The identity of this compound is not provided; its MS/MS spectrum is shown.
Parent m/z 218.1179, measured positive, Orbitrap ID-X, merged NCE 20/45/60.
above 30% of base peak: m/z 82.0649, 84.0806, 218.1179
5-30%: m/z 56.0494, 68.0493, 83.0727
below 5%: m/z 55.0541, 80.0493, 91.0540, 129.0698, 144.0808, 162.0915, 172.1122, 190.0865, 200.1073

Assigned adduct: [M+H]+. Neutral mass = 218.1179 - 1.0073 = 217.1106 Da.
Mass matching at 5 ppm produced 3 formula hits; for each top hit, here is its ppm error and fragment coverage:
C6H15N7S -1.6 ppm, 93%
C13H15NO2 +1.6 ppm, 100%
C10H16FNO3 -3.7 ppm, 93%
Note: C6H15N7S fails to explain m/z 129.0698, but C13H15NO2 accounts for it as C10H9+.
C13H15NO2 explains the most fragment signal, so it is taken as the formula (+1.6 ppm, 7 rings plus double bonds).
MS2 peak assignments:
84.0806 C5H10N+, loss of C8H6O2; tetrahydropyridinium (piperidine type)
83.0727 C5H9N+, loss of C8H7O2
82.0649 C5H8N+, loss of C8H8O2
68.0493 C4H6N+, loss of C9H10O2
56.0494 C3H6N+, loss of C10H10O2
Chemical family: Organoheterocyclic compounds / Indolizidines
In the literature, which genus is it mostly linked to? Flueggea
It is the C13H15NO2 compound drawn as O=C1C=C2C=CC3CC2(O1)C1CCCCN31.
